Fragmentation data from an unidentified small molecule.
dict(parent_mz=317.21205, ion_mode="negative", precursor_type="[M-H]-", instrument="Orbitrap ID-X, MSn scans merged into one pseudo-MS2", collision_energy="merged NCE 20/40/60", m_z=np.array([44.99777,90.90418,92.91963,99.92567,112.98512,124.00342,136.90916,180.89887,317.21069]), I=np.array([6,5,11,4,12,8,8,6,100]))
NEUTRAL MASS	318.2195
PRECURSOR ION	C20H29O3-
FRAGMENTS	44.99777 CHO2-
FORMULA	C20H30O3
RDBE	6
CLASS	Prenol lipids / Diterpenoids
GROUPS	carboxylic acid, ketone
SMILES	CC12CCC3C(CCC4C(C)(C(=O)O)CCCC34C)(CC1=O)C2
NAME	Isosteviol
